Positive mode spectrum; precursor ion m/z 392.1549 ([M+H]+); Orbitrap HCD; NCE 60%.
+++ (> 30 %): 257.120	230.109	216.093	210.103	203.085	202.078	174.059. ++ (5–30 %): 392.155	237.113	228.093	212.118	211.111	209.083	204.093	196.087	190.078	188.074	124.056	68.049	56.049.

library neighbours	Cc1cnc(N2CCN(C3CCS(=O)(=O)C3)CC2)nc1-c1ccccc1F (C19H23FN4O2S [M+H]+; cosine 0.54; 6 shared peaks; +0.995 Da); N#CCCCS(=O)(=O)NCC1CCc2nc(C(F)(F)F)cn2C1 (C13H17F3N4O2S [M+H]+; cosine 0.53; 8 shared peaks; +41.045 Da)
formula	C18H22FN5O2S
fragments	257.120 C14H14FN4+; 230.109 C13H13FN3+; 202.078 C11H9FN3+
smiles	O=S(=O)(N1CCCC1)N1CCN(c2ncnc(-c3ccccc3)c2F)CC1
